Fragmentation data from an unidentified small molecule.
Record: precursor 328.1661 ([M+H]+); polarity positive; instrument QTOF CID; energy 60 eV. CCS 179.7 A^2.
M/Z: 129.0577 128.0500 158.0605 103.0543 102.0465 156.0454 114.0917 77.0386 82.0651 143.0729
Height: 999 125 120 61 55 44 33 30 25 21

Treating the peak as [M+H]+ leaves a neutral of 328.1661 - 1.0073 = 327.1588 Da.
Of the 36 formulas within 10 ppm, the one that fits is C18H21N3O3 (+1.6 ppm, RDBE 10).
Main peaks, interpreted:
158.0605 C10H8NO+, loss of C8H14N2O2
156.0454 C10H6NO+, loss of C8H16N2O2
129.0577 C9H7N+, loss of C9H15N2O3
128.0500 C9H6N+, loss of C9H16N2O3
114.0917 C6H12NO+, loss of C12H10N2O2
77.0386 C6H5+, loss of C12H17N3O3; phenyl
Structural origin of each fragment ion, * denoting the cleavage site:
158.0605 *C(=O)c1cccc2cnccc12
156.0454 *C(=O)c1cccc2cnccc12
129.0577 *c1cccc2cnccc12
128.0500 *c1cccc2cnccc12
It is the C18H21N3O3 compound drawn as CNC(=O)C1(COC)CCCN1C(=O)c1cccc2cnccc12.
